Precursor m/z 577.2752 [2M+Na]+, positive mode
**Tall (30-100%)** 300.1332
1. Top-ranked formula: C14H19N3O3
2. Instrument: Bruker timsTOF Pro 2
3. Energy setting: 60 eV
4. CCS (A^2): 232.6
